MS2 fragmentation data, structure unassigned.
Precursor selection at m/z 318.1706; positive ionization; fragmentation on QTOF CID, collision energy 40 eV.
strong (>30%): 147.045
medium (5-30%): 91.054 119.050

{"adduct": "[M+H]+", "formula": "C18H23NO4", "smiles": "CCOC(=O)C1(NC(=O)c2ccc3c(c2)CCO3)CCCCC1"}
